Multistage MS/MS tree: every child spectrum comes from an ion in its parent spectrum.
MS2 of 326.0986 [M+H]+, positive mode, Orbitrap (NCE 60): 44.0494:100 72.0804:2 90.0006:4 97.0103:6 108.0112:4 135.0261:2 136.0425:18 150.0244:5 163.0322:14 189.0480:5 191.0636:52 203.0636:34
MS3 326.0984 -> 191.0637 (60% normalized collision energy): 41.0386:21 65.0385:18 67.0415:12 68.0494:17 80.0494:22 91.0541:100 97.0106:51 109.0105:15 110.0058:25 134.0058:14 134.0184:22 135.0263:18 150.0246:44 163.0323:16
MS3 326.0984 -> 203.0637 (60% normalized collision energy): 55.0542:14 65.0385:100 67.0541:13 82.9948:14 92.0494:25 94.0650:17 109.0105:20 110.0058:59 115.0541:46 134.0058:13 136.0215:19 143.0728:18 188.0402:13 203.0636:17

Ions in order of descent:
C14H20N3O2S2+ -(C4H9NO2S)-> C10H11N2S+
C14H20N3O2S2+ -(C3H9NO2S)-> C11H11N2S+
1. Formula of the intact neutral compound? C14H19N3O2S2
2. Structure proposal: CCS(=O)(=O)NCCn1nc(-c2ccsc2)cc1C1CC1
